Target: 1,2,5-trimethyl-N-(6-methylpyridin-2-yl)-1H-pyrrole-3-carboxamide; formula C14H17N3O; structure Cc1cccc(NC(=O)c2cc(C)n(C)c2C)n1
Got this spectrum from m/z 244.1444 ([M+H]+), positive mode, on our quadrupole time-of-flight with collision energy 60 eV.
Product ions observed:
79.054 [2] "C6H7+"
92.050 [5] "C6H6N+"
93.057 [12] "C6H7N+"
94.065 [3] "C6H8N+"
107.073 [7] "C7H9N+"
108.081 [13] "C7H10N+"
136.076 [100] "C8H10NO+"
Collision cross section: 157.9
